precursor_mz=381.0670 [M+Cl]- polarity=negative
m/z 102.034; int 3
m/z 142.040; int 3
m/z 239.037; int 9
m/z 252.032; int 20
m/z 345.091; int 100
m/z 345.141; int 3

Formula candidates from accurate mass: C10H15FN8O3S (+1.2 ppm), C8H17F3N8S2 (+1.8 ppm), C20H15ClN4 (-2.7 ppm); 46 CHNOPSFCl formulas within 5 ppm
Empirical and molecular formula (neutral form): C20H15ClN4
Elemental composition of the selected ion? C20H15Cl2N4-
What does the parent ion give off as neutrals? ClH (hydrogen chloride) to 345.091
Translate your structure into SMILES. Clc1ccc(-c2nc(NCc3cccnc3)c3ccccc3n2)cc1
Instrument: Orbitrap ID-X
Which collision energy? stepped or merged NCE 15/20/60
